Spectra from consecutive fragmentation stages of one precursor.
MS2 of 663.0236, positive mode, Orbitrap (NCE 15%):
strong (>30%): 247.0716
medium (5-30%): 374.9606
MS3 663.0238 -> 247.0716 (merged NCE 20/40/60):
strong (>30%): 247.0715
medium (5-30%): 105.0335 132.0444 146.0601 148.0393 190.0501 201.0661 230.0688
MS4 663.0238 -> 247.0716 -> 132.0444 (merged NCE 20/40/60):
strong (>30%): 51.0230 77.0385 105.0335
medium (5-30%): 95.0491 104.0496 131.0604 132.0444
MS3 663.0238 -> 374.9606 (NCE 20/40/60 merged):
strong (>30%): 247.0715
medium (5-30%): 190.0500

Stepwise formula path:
C27H23N2O10S4+ -(C15H12O6S4)-> C12H11N2O4+
{"adduct": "[M+H]+", "formula": "C27H22N2O10S4", "name": "Secoemestrin C", "smiles": "COc1ccc(C(=O)OC2C=COC=C3C2N2C(=O)C4SSSSC2(C(=O)N4C)C3O)cc1Oc1cc(C=O)ccc1O", "reported_from": "Aspergillus foveolatus"}
